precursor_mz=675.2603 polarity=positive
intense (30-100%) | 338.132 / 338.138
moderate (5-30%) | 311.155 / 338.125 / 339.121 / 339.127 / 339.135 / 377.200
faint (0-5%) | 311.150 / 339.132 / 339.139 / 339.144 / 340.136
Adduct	[2M+H]+
Formula	C14H14F3N7
Precursor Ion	C28H29F6N14+
Instrument	Bruker timsTOF Pro 2
Collision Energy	20 eV
Ccs	242.3
